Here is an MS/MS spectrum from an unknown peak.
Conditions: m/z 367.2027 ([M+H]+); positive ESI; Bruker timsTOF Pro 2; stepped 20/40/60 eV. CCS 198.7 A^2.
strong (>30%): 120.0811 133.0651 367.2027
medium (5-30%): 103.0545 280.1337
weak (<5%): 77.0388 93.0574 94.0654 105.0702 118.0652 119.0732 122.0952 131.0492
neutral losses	C4H9NO (morpholine) to 280.1337
formula	C22H26N2O3
groups	amide, tertiary amine, benzene ring, morpholine
smiles	O=C(Cc1ccc2c(c1)CCO2)Nc1ccc(CCN2CCOCC2)cc1
